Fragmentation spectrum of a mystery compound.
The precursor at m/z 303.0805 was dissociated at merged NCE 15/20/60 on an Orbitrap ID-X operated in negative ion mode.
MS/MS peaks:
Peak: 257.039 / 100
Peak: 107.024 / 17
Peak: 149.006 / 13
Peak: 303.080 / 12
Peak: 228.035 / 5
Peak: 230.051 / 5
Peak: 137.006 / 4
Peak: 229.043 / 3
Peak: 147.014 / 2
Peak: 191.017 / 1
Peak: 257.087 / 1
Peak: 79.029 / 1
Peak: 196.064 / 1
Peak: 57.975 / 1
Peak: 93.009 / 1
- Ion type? [M-H]-
- Which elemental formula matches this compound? C15H16N2O3S
- Detected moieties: ester, thioether, benzene ring, pyrimidine
- What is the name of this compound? ETHYL 2-[(4-HYDROXY-6-METHYLPYRIMIDIN-2-YL)SULFANYL]-2-PHENYLACETATE
- Structure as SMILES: CCOC(=O)C(Sc1nc(=O)cc(C)[nH]1)c1ccccc1
